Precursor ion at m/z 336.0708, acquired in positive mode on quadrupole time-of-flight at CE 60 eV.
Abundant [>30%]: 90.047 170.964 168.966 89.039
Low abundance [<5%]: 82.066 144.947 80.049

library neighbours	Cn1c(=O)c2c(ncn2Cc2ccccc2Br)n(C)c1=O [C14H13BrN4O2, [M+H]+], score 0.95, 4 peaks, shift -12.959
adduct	[M+H]+
neutral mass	335.0633
formula	C15H18BrN3O
name	1-[(2-bromophenyl)methyl]-4-(3-methyl-1,2,4-oxadiazol-5-yl)piperidine
smiles	Cc1noc(C2CCN(Cc3ccccc3Br)CC2)n1
